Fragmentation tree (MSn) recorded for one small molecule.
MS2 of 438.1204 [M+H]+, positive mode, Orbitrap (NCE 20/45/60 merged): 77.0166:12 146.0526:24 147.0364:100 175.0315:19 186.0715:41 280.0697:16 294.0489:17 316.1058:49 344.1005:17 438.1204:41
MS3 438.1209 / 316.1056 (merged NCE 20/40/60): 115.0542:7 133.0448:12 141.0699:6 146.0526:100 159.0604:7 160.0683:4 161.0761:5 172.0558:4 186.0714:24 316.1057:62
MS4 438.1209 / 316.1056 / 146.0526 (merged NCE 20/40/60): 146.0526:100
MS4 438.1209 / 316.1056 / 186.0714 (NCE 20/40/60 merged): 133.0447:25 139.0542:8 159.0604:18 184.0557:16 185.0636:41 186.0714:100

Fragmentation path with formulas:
C19H19F3N5O2S+, minus C2H6N2O2S gives C17H13F3N3+, minus C12H7F gives C5H6F2N3+
C19H19F3N5O2S+, minus C2H6N2O2S gives C17H13F3N3+, minus C5H4F2N2 gives C12H9FN+
{"formula": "C19H18F3N5O2S", "smiles": "CC1OCC2(c3cc(NC(=O)c4cnc(C(F)F)cn4)ccc3F)N=C(N)SCC12", "name": "Elenbecestat"}
